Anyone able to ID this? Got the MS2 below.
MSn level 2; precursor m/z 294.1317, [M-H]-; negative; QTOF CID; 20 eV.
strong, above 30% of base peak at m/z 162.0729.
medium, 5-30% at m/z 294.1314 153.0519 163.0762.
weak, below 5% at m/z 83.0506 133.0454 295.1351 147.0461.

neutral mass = 295.1384
precursor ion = C16H18F2NO2-
fragments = 162.0729 C10H9FN-; 153.0519 C9H7F2-; 83.0506 C5H7O-
formula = C16H19F2NO2
rdbe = 7
groups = amide; alcohol; benzene ring; aryl fluoride
smiles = O=C(NCC1(c2ccc(F)cc2F)CC1)C1(O)CCCC1
name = N-{[1-(2,4-difluorophenyl)cyclopropyl]methyl}-1-hydroxycyclopentane-1-carboxamide
